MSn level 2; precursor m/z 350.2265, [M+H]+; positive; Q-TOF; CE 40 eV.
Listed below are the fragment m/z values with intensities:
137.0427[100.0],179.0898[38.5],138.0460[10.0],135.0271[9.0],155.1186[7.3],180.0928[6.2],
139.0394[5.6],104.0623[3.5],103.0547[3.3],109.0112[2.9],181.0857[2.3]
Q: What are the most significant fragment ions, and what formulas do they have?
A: 179.0898 C11H15S+, 155.1186 C8H15N2O+, 137.0427 C8H9S+, 135.0271 C8H7S+, 104.0623 C8H8+
Q: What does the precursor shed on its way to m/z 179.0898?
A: C8H17N3O
Q: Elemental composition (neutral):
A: C19H31N3OS
Q: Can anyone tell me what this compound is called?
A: 3-[(dimethylamino)methyl]-N-{1-[4-(propan-2-ylsulfanyl)phenyl]ethyl}pyrrolidine-1-carboxamide
Q: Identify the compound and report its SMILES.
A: CC(C)Sc1ccc(C(C)NC(=O)N2CCC(CN(C)C)C2)cc1
